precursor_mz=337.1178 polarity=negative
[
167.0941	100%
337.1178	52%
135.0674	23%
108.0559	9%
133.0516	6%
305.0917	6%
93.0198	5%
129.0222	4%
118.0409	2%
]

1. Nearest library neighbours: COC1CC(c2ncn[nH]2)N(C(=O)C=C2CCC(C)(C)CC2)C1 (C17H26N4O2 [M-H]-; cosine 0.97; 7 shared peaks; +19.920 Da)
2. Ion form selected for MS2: [M-H]-
3. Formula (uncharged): C14H19ClN6O2
4. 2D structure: O=C(Cn1nc(C)c(Cl)c1C)N1CC(OC)CC1c1ncn[nH]1
5. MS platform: Bruker timsTOF Pro 2
6. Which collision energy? 20/40/60 eV combined
7. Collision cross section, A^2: 193.0
